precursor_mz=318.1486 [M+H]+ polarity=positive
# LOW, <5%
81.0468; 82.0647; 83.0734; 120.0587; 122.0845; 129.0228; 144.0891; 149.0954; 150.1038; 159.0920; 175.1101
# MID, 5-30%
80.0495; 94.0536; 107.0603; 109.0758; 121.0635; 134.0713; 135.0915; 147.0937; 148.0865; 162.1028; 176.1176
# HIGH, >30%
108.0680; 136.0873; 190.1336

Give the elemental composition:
C16H20ClN5
Major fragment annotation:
190.1336 C11H16N3+, 162.1028 C9H12N3+, 136.0873 C7H10N3+, 108.0680 C6H8N2+, 107.0603 C6H7N2+
m/z 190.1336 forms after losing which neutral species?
C5H5ClN2
Compound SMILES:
CCc1cc(N2CCC(Nc3ccncc3Cl)CC2)ncn1
MS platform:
Bruker timsTOF Pro 2
Energy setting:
60 eV
CCS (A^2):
183.4
